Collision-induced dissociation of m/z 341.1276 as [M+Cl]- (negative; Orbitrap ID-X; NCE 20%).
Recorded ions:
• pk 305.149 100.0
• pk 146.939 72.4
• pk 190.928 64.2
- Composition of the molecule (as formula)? C16H22N2O4
- Best-matching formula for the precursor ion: C16H22ClN2O4-
